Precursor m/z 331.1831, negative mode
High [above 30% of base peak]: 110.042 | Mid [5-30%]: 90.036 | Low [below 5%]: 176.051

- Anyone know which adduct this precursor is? [M-H]-
- Possible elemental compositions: C19H25FN2O2 (+1.1 ppm), C12H22F2N8O (+5.8 ppm), C14H28N4O3S (+6.5 ppm), C11H26F2N4O5 (+9.8 ppm); 26 CHNOPSFCl formulas within 10 ppm
- Composition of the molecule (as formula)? C19H25FN2O2
- Elemental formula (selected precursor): C19H24FN2O2-
- Hydrogen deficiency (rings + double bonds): 8
- Notes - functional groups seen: amide, benzene ring, aryl fluoride
- Enter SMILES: CC1CC1C(=O)Nc1ccc(F)cc1C(=O)NC1CCCCCC1
- Which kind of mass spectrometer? Bruker timsTOF Pro 2
- Which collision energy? 60 eV
- Collision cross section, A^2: 183.1
